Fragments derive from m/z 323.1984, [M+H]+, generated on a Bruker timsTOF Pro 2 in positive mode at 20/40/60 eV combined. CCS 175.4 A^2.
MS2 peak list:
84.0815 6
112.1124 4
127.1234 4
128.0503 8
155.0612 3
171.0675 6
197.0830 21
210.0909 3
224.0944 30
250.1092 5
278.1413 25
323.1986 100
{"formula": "C18H22N6", "groups": "tertiary amine; aniline nitrogen; benzene ring; pyrrolidine; pyrimidine", "smiles": "CN(C)CC1CCCN1c1cc(-c2ccccc2)nc2ncnn12", "name": "dimethyl[(1-{5-phenyl-[1,2,4]triazolo[1,5-a]pyrimidin-7-yl}pyrrolidin-2-yl)methyl]amine"}
